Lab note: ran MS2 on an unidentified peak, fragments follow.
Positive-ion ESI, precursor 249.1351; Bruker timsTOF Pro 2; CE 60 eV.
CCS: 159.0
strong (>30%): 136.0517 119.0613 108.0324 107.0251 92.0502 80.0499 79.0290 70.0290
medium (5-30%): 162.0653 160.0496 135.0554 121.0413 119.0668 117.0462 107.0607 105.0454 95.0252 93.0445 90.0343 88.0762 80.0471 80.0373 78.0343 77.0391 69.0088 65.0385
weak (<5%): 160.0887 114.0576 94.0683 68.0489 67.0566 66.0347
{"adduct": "[M+H]+", "formula": "C12H16N4O2", "smiles": "O=C(Nc1ccc(C2CC2)nn1)N1CCOCC1"}
